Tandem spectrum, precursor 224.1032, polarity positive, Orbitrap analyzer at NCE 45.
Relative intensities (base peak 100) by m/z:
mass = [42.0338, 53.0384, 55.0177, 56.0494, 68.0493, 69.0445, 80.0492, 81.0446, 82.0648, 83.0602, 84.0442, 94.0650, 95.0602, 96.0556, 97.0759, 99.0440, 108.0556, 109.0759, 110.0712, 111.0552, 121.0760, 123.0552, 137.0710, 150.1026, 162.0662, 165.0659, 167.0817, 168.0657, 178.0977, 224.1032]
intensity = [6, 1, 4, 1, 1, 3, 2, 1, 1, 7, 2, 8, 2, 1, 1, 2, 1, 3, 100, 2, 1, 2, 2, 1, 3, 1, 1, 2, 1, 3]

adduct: [M+H]+
neutral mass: 223.0957
formula: C10H13N3O3
fragments: 110.0712 C5H8N3+, 83.0602 C4H7N2+, 55.0177 C3H3O+, 42.0338 C2H4N+
smiles: Cn1cc(N2CC(C(=O)O)CCC2=O)cn1
